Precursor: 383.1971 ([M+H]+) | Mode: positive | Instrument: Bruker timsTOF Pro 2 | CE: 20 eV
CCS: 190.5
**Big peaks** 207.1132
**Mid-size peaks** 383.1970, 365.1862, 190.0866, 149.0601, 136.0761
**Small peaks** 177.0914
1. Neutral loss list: H2O (water) to 365.1862
2. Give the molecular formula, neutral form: C22H26N2O4
3. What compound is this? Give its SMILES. O=C(CCc1ccccc1OCC)NC1CCN(c2ccccc2OC)C1=O
